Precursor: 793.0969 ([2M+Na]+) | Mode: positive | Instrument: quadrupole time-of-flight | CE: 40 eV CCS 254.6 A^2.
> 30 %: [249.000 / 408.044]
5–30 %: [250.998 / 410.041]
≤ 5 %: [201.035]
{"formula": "C16H14F3N3OS2", "smiles": "c1(C(F)(F)F)ccc(CS(=O)Cc2csc(-c3cnn(C)c3)n2)cc1"}
